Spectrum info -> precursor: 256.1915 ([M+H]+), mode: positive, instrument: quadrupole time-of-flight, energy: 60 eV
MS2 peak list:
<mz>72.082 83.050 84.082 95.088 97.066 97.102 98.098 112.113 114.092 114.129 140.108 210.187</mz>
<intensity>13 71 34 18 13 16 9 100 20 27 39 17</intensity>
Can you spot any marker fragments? 84.082 = tetrahydropyridinium (piperidine type). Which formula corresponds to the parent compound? C14H25NO3. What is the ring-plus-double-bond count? 3. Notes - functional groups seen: carboxylic acid, amide, piperidine. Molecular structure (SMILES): CC1CCC(C)N(C(=O)CC(C)(C)CC(=O)O)C1. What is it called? 5-(2,5-dimethylpiperidin-1-yl)-3,3-dimethyl-5-oxopentanoic acid.
